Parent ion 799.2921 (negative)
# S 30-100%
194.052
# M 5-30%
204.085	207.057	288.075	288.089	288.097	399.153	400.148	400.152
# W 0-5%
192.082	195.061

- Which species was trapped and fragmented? [2M-H]-
- Monoisotopic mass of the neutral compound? 400.1511
- Which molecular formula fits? C21H19F3N4O
- Identify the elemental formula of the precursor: C42H37F6N8O2-
- Assign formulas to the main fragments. 194.052 C9H6F2N3-
- SMILES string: O=C(Nc1ccc(F)cc1)C1CCN(c2nc(C(F)F)nc3ccccc23)CC1
- Any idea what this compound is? 1-[2-(difluoromethyl)quinazolin-4-yl]-N-(4-fluorophenyl)piperidine-4-carboxamide
- Which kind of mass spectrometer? Bruker timsTOF Pro 2
- Collision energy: 60 eV
- CCS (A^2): 281.6
